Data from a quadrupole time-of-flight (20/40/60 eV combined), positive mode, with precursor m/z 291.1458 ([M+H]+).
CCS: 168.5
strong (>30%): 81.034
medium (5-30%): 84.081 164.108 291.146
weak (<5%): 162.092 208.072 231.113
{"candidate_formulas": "C14H18N4O3 (+2.2 ppm), C12H20F2N4S (+2.9 ppm), C9H18F4N4O2 (+6.7 ppm); 18 CHNOPSFCl formulas within 10 ppm", "formula": "C14H18N4O3", "diagnostic_ions": "84.081 = tetrahydropyridinium (piperidine type)", "groups": "ester; methoxy; tertiary amine; piperidine; furan", "smiles": "c1ccoc1CN1CCC(n2cc(C(=O)OC)nn2)CC1", "name": "methyl 1-{1-[(furan-2-yl)methyl]piperidin-4-yl}-1H-1,2,3-triazole-4-carboxylate"}
